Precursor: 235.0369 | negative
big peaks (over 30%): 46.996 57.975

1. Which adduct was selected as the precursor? [M-H]-
2. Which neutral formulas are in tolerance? C11H12N2S2 (-0.1 ppm), C8H13O6P (-3.4 ppm), C10H8N2O5 (+3.6 ppm), C9H13ClO5 (-4.1 ppm), C8H13FN2OS2 (-4.9 ppm); 14 CHNOPSFCl formulas within 5 ppm
3. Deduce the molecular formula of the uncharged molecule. C11H12N2S2
4. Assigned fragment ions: 57.975 CNS-; 46.996 CH3S-
5. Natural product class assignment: Alkaloids; Tryptophan alkaloids
6. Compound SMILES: CSC(S)=NCc1c[nH]c2ccccc12
7. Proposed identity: Brassinin
8. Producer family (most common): Brassicaceae
9. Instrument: Orbitrap ID-X
10. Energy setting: NCE 60%
